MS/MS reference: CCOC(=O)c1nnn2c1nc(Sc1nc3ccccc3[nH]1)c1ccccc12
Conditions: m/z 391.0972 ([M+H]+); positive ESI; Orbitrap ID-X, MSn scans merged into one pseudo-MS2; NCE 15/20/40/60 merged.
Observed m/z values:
strong (>30%): 129.0445 149.0232 150.0244 [C7H6N2S+] 151.0323 [C7H7N2S+] 169.0397 169.0761 307.0650 319.0648 319.1017 335.0963 363.0910
medium (5-30%): 114.0338 141.0448 168.0682 391.0972 [C19H15N6O2S+]
